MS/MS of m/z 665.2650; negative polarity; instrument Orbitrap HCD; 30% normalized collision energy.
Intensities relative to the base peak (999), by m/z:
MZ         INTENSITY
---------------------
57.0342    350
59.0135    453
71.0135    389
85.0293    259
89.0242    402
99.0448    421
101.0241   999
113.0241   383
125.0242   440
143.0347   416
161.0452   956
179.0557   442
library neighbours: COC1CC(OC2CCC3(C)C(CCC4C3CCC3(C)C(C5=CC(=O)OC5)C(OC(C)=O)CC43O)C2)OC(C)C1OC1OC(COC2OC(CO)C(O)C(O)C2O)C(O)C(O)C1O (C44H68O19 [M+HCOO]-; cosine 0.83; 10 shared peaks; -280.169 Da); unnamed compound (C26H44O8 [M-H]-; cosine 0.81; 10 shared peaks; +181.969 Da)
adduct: [M-H]-
formula: C29H46O17
class: Lipids and lipid-like molecules > Saccharolipids
smiles: C=CC(C)(CCC=C(C)C(=O)OC)OC1OC(COC(=O)CC(C)(O)CC(=O)O)C(OC2OC(CO)C(O)C(O)C2O)C(O)C1O
